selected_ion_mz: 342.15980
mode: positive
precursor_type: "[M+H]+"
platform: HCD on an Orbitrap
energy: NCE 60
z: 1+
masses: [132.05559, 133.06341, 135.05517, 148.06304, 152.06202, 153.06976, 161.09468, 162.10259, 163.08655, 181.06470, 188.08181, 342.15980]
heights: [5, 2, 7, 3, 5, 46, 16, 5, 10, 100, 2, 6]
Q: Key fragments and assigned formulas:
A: 181.06470 C13H9O+, 161.09468 C9H11N3+, 153.06976 C12H9+
Q: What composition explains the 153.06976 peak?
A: C12H9+
Q: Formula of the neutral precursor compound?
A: C22H19N3O
Q: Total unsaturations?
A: 15
Q: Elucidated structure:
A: CCn1cnc2cc(NC(=O)c3ccccc3-c3ccccc3)ccc21
